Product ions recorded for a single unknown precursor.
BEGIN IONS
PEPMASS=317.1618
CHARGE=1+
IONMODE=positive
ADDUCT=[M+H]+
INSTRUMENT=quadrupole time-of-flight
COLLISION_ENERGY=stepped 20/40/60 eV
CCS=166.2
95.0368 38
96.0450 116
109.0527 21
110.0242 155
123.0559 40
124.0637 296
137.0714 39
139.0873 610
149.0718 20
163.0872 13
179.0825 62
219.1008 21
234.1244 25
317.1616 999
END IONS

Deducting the [M+H]+ adduct from the precursor gives 317.1618 - 1.0073 = 316.1545 Da.
Formula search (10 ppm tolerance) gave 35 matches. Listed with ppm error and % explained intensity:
C13H21FN4O4 -0.5 ppm, 97%
C16H20N4O3 +3.1 ppm, 100%
C9H17FN10O2 +8.0 ppm, 100%
Candidate C16H20N4O3 preferred (+3.1 ppm, RDBE 9); candidates such as C9H17FN10O2 achieve the same coverage only with more heteroatom kinds.
Breaking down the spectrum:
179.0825 C9H11N2O2+, loss of C7H10N2O
139.0873 C7H11N2O+, loss of C9H10N2O2
137.0714 C7H9N2O+, loss of C9H12N2O2
124.0637 C6H8N2O+, loss of C10H13N2O2
123.0559 C6H7N2O+, loss of C10H14N2O2
110.0242 C5H4NO2+, loss of C11H17N3O
96.0450 C5H6NO+, loss of C11H15N3O2
The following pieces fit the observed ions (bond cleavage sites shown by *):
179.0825 *C1CCN(C(=O)c2cc(C)on2)C1
139.0873 *Oc1cccnc1N(C)C
137.0714 *Oc1cccnc1N(C)C
110.0242 *C(=O)c1cc(C)on1
Match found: C16H20N4O3 / N(C)(C)c1ncccc1OC1CCN(C(=O)c2cc(C)on2)C1
Stereochemistry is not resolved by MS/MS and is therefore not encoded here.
